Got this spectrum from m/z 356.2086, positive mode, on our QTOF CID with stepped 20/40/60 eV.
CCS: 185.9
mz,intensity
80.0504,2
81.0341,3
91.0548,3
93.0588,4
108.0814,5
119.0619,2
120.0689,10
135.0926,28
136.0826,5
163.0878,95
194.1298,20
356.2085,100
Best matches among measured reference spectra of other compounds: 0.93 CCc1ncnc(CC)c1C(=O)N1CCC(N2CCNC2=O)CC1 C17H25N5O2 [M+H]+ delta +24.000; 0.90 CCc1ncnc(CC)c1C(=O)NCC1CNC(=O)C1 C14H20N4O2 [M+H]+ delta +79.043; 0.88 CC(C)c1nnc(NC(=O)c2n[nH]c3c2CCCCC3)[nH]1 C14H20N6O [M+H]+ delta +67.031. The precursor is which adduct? [M+H]+. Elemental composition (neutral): C19H25N5O2. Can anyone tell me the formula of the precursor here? C19H26N5O2+. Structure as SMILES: CCc1ncnc(CC)c1C(=O)N1CC2CCCC2(c2nnc(C)o2)C1.
